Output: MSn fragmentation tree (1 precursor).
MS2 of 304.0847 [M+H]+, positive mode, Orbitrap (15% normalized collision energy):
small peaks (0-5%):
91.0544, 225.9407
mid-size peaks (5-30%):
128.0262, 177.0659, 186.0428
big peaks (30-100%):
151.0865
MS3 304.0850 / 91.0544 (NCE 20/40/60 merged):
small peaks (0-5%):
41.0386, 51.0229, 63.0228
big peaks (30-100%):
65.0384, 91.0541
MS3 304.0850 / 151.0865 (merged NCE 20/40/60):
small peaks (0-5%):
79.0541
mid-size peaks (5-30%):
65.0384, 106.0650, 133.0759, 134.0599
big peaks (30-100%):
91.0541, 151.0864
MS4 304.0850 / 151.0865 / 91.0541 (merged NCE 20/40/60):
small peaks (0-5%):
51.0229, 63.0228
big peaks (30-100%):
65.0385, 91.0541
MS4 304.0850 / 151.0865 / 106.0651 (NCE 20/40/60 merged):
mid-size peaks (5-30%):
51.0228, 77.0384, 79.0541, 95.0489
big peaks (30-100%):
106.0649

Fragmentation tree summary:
C15H15ClN3O2+, minus C8H8ClN3O2 gives C7H7+
C15H15ClN3O2+, minus C7H4ClNO gives C8H11N2O+, minus CH4N2O gives C7H7+
C15H15ClN3O2+, minus C7H4ClNO gives C8H11N2O+, minus CH3NO gives C7H8N+
1. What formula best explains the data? C15H14ClN3O2
2. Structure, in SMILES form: O=C(Cc1ccccc1)NNC(=O)Nc1cccc(Cl)c1
